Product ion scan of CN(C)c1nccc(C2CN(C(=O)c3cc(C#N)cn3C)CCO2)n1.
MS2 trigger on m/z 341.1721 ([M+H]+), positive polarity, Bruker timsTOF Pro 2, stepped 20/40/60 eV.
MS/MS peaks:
78.034 [7%] [C5H4N+]
105.045 [14%] [C6H5N2+]
122.072 [3%] [C6H8N3+]
124.087 [5%] [C6H10N3+]
132.057 [3%] [C7H6N3+]
133.040 [82%] [C7H5N2O+]
138.103 [4%] [C7H12N3+]
164.082 [4%] [C8H10N3O+]
166.098 [32%] [C8H12N3O+]
176.082 [42%] [C9H10N3O+]
235.119 [11%] [C11H15N4O2+]
341.173 [100%] [C17H21N6O2+]
CCS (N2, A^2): 178.3
